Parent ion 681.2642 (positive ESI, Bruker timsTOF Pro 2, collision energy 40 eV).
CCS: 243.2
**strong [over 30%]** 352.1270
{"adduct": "[2M+Na]+", "formula": "C17H19N3O4", "precursor_ion": "C34H38N6NaO8+"}
